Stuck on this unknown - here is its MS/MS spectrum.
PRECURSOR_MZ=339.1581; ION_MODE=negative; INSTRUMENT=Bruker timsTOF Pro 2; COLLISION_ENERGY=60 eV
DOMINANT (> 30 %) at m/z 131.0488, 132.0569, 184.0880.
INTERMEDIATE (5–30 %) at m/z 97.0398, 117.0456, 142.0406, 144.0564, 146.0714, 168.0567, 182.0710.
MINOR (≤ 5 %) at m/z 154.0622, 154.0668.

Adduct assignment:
[M-H]-
Neutral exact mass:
340.1648
Ion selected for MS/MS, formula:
C17H19N6O2-
Which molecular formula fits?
C17H20N6O2
rdbe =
11
SMILES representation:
Cn1c(N2CCC(Nc3nc4ccccc4[nH]3)C2)cc(=O)n(C)c1=O
